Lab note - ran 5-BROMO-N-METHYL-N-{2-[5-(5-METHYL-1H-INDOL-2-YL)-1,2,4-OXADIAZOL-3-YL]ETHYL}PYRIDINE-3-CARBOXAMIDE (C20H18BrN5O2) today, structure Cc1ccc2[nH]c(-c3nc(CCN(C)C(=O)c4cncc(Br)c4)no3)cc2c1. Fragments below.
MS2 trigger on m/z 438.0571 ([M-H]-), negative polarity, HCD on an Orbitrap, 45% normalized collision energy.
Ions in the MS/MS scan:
41.9980	3
78.9181	100
130.0652	18
154.0524	4
155.0603	27
155.9442	23
169.0632	4
171.0551	89
181.0759	17
197.0580	14
212.9653	29
224.0813	3
